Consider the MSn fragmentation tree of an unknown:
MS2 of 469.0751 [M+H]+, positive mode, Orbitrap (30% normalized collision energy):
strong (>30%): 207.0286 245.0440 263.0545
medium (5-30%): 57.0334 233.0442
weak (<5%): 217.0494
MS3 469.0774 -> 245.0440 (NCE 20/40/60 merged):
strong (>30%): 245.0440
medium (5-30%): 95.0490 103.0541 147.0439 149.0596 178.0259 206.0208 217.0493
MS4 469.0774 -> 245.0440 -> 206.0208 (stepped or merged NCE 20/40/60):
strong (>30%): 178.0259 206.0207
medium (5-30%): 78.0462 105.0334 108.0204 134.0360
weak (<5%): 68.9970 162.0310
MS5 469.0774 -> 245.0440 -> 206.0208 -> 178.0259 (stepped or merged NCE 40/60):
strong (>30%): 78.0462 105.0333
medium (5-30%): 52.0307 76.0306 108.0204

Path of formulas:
C23H17O11+ -(C10H8O6)-> C13H9O5+ -(C3H3)-> C10H6O5+ -(CO)-> C9H6O4+
- Formula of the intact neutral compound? C23H16O11
- What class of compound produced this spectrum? Organoheterocyclic compounds > Benzopyrans > 1-benzopyrans
- Assigned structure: O=C(O)c1cc(=O)c2c(OCC(O)COc3cccc4oc(C(=O)O)cc(=O)c34)cccc2o1
- Compound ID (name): cromolyn
